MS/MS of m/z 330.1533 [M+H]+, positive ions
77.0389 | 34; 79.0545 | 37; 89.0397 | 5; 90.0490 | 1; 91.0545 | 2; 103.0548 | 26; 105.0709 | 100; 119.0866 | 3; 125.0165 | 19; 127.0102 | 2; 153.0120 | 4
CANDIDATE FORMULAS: C19H23NO2S (+3.3 ppm), C14H23F4NOS (+7.2 ppm), C12H20FN7OS (+7.9 ppm), C16H19N5O3 (-8.4 ppm), C10H22F2N5O3P (+9.7 ppm); 41 CHNOPSFCl formulas within 10 ppm
FORMULA: C19H23NO2S
GROUPS: amide, benzene ring
SMILES: Cc1ccccc1CCNC(=O)CS(=O)Cc1ccccc1C
INSTRUMENT: Bruker timsTOF Pro 2
COLLISION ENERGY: 60 eV
CCS: 174.3
